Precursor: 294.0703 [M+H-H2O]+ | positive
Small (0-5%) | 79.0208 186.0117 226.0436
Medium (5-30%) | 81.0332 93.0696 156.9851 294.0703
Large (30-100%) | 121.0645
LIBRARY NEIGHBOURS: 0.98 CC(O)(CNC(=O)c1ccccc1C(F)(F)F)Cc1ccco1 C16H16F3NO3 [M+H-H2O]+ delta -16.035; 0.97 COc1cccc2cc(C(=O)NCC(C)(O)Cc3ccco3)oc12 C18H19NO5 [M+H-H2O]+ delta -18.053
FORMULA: C15H15ClFNO3
SMILES: CC(O)(CNC(=O)c1c(F)cccc1Cl)Cc1ccco1
INSTRUMENT: Orbitrap ID-X
COLLISION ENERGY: NCE 20
